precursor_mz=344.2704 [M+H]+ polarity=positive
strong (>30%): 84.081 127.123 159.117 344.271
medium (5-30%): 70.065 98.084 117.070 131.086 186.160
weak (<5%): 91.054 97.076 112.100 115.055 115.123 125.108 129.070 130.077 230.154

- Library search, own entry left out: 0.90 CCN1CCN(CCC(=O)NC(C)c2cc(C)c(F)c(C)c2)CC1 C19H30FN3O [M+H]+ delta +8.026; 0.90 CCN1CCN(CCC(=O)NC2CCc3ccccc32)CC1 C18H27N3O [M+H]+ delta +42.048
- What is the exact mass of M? 343.2624
- Empirical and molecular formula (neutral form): C21H33N3O
- Substructure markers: 91.054 = benzyl/tropylium
- Report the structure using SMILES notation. CCN1CCN(CCC(=O)NC(C)c2ccc3c(c2)CCCC3)CC1
- MS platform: Bruker timsTOF Pro 2
- Collision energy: 20/40/60 eV combined
- Collision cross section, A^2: 196.3
